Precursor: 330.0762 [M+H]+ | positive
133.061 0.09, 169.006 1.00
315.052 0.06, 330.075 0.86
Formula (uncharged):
C15H12ClN5O2
Which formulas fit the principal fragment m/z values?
315.052 C14H10ClN5O2+, 169.006 C8H6ClO2+
Deduced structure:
COc1ccc(Cl)cc1C(=O)Nc1ccc(-n2cnnn2)cc1
Name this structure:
5-chloro-2-methoxy-N-[4-(1H-1,2,3,4-tetrazol-1-yl)phenyl]benzamide
Instrument:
Bruker timsTOF Pro 2
CE:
20 eV
Collision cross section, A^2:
186.1
